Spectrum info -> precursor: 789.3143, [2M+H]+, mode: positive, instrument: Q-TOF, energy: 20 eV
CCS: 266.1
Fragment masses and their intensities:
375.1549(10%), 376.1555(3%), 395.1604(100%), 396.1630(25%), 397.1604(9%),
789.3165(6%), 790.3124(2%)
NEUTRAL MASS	394.1527
FORMULA	C20H24F2N2O2S
